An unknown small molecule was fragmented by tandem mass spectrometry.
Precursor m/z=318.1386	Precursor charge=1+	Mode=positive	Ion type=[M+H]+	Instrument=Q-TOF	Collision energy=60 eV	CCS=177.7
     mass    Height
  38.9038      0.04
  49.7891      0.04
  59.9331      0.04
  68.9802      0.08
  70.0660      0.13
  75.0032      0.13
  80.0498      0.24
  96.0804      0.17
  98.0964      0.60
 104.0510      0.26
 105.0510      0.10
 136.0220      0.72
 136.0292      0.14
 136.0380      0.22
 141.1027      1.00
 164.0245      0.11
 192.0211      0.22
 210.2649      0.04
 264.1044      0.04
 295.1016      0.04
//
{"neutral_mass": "317.1310", "precursor_ion": "C15H20N5OS+", "fragments": "192.0211 C8H6N3OS+, 141.1027 C7H13N2O+, 98.0964 C6H12N+, 96.0804 C6H10N+, 80.0498 C5H6N+", "formula": "C15H19N5OS", "rdbe": "9", "groups": "tertiary amine; urea; benzene ring; piperidine", "smiles": "C1CN(C)CCC1NC(=O)Nc1nc(-c2ccccc2)ns1"}
